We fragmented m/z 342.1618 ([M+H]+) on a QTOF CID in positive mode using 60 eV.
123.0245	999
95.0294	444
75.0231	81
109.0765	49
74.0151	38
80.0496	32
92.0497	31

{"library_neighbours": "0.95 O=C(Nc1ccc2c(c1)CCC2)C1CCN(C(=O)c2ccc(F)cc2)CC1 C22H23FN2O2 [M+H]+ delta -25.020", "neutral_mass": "341.1540", "candidate_formulas": "C20H24NO2P (+0.2 ppm), C19H20FN3O2 (+1.7 ppm), C9H18F3N9O2 (+2.8 ppm), C15H26ClF2NO3 (-7.0 ppm), C10H24ClN7O4 (-9.7 ppm); 44 CHNOPSFCl formulas within 10 ppm", "formula": "C19H20FN3O2", "smiles": "C(=O)(c1ccccc1F)N1CCC(C(=O)NCc2cccnc2)CC1", "name": "1-(2-fluorobenzoyl)-N-[(pyridin-3-yl)methyl]piperidine-4-carboxamide"}
